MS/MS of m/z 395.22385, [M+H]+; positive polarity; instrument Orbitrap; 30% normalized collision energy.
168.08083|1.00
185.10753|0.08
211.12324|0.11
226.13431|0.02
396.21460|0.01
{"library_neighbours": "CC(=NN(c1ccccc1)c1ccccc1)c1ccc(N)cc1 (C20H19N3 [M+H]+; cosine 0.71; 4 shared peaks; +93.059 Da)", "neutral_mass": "394.2157", "candidate_formulas": "C26H26N4 (+2.1 ppm), C14H30N6O7 (-2.6 ppm), C22H34O4S (-3.1 ppm), C18H36ClN2O3P (+3.5 ppm); 30 CHNOPSFCl formulas within 5 ppm", "formula": "C26H26N4", "fragments": "211.12324 C14H15N2+; 185.10753 C12H13N2+; 168.08083 C12H10N+", "class": "Organoheterocyclic compounds > Pyridines and derivatives > Phenylpyridines", "smiles": "c1ccc(-c2ccc(CNCCNCc3ccc(-c4ccccn4)cc3)cc2)nc1"}
